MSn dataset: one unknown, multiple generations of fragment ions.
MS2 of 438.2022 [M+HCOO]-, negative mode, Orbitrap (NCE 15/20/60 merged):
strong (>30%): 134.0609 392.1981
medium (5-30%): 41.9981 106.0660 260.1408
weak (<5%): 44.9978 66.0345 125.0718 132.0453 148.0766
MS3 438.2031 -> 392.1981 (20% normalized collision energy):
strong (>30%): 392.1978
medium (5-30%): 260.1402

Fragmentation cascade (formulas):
C24H28N3O5- -(CH2O2)-> C23H26N3O3-
Formula	C23H27N3O3
Smiles	C(=O)(NC1CCN(C(=O)CCc2ccccc2)CC1)c1cc(C2CC2)[nH]c(=O)c1
